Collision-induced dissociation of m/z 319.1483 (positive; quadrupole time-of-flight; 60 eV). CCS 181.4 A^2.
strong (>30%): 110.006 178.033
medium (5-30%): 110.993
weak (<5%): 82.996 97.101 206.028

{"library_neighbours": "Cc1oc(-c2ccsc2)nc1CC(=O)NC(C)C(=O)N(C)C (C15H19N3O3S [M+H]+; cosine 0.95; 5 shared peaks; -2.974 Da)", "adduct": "[M+H]+", "candidate_formulas": "C17H22N2O2S (+2.6 ppm), C9H18F4N6O2 (-5.4 ppm), C9H19ClN10O (-6.8 ppm); 46 CHNOPSFCl formulas within 10 ppm", "formula": "C17H22N2O2S", "precursor_ion": "C17H23N2O2S+", "smiles": "Cc1oc(-c2ccsc2)nc1CC(=O)NC1(C)CCCCC1"}
